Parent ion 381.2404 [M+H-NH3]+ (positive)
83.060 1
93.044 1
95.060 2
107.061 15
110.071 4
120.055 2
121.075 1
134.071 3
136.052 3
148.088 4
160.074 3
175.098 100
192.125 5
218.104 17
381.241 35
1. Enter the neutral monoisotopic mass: 397.2590
2. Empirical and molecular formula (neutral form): C21H31N7O
3. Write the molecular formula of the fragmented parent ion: C21H29N6O+
4. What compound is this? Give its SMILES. c1cnc(C(NC(=O)NCC2(N)C3CC4CC(C3)CC2C4)c2nccn2C)n1C
5. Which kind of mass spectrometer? Bruker timsTOF Pro 2
6. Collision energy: stepped 20/40/60 eV
7. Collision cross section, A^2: 193.8
